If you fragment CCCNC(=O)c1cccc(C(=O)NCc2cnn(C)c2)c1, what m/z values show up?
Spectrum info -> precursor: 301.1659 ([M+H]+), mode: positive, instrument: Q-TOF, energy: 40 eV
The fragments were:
-----
83.0606[9%] C4H7N2+
95.0606[100%] C5H7N2+
105.0338[7%] C7H5O+
120.0444[3%] C7H6NO+
133.0287[44%] C8H5O2+
148.0401[8%] C8H6NO2+
160.0393[6%] C9H6NO2+
162.0915[2%] C10H12NO+
190.0869[7%] C11H12NO2+
213.0660[3%] C12H9N2O2+
242.0926[8%] C13H12N3O2+
-----
CCS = 177.8
